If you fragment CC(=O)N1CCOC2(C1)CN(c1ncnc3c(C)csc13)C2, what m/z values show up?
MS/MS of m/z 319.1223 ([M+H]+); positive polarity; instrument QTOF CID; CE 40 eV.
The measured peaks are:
**+ [up to 5%]** 151.0331, 204.0598, 234.0703, 149.0173
**++ [5 to 30%]** 319.1227, 216.0597, 112.0763
**+++ [over 30%]** 178.0442
